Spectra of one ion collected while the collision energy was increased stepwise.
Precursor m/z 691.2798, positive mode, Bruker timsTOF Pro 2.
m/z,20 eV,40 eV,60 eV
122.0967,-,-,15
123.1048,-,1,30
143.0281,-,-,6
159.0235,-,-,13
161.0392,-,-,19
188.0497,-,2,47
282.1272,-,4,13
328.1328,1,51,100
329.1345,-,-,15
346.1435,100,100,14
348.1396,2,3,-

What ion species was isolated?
[2M+H]+
MolecularFormula:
C14H23N3O5S
2D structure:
Cc1nc(S(=O)(=O)N2CCC(O)(C(C)(C)C(=O)O)CC2)cn1C
